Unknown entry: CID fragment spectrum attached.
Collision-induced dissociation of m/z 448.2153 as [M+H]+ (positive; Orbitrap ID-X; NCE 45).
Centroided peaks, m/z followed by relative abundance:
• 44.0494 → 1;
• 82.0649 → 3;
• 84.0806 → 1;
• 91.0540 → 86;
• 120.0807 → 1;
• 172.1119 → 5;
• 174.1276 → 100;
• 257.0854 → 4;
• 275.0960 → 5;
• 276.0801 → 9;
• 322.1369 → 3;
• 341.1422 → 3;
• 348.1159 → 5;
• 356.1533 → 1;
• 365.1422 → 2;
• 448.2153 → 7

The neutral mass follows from [M+H]+ as 448.2153 - 1.0073 = 447.2080 Da.
Mass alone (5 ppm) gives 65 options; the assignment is C25H29N5OS, error -2.8 ppm, RDBE 14.
Going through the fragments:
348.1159 C20H18N3OS+, loss of C5H12N2
275.0960 C13H15N4OS+, loss of C12H15N
174.1276 C12H16N+, loss of C13H14N4OS
172.1119 C12H14N+, loss of C13H16N4OS
91.0540 C7H7+, loss of C18H23N5OS; benzyl/tropylium
Fragment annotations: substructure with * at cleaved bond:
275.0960 *NC(=O)c1csc(-c2ccc(N3CCCC3)nc2)n1
174.1276 *C1CCN(Cc2ccccc2)CC1
172.1119 *C1CCN(Cc2ccccc2)CC1
91.0540 *Cc1ccccc1
Structure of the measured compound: N-(1-BENZYLPIPERIDIN-4-YL)-2-[6-(PYRROLIDIN-1-YL)PYRIDIN-3-YL]-1,3-THIAZOLE-4-CARBOXAMIDE, C25H29N5OS, C1CCN(c2ccc(-c3nc(C(=O)NC4CCN(Cc5ccccc5)CC4)cs3)cn2)C1.
